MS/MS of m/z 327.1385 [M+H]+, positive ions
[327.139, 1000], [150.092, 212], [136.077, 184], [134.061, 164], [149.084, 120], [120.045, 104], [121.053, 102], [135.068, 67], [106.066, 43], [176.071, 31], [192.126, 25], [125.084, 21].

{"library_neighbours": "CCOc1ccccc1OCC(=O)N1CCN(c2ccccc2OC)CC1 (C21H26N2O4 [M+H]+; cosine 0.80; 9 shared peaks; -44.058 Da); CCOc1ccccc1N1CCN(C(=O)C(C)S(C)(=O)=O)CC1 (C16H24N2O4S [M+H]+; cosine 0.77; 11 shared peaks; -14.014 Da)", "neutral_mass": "326.1300", "candidate_formulas": "C15H22N2O4S (+3.7 ppm), C16H15FN6O (+6.4 ppm), C9H23N6O3PS (+6.8 ppm), C21H17F3 (+9.2 ppm); 54 CHNOPSFCl formulas within 10 ppm", "formula": "C15H22N2O4S", "fragments": "150.092 C9H12NO+; 149.084 C9H11NO+; 136.077 C8H10NO+; 134.061 C8H8NO+; 120.045 C7H6NO+", "smiles": "COc1ccccc1N1CCN(C(=O)C(C)S(C)(=O)=O)CC1", "name": "2-methanesulfonyl-1-[4-(2-methoxyphenyl)piperazin-1-yl]propan-1-one", "instrument": "Bruker timsTOF Pro 2", "collision_energy": "stepped 20/40/60 eV", "ccs": "172.8"}
